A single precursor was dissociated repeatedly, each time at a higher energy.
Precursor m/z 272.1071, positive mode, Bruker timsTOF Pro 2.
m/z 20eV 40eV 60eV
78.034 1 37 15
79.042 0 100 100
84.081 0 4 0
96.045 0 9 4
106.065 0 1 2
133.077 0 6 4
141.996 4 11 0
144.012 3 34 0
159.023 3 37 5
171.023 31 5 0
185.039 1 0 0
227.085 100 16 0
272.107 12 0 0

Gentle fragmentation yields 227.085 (C10H15N2O2S+) as the main ion, while stronger fragmentation makes 79.042 (C5H5N+) the main ion.
adduct	[M+H]+
fragments	227.085 C10H15N2O2S+, 171.023 C6H7N2O2S+, 159.023 C5H7N2O2S+, 144.012 C5H6NO2S+, 141.996 C5H4NO2S+, 79.042 C5H5N+, 78.034 C5H4N+
formula	C11H17N3O3S
smiles	CCC(C)C(NS(=O)(=O)c1cccnc1)C(N)=O
